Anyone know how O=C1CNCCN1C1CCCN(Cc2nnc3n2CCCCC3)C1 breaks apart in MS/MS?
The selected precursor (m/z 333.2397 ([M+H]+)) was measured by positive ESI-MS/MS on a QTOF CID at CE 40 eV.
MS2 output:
196.1448 88 C10H18N3O+
194.1298 6 C10H16N3O+
98.0967 29 C6H12N+
96.0811 100 C6H10N+
CCS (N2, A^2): 179.9
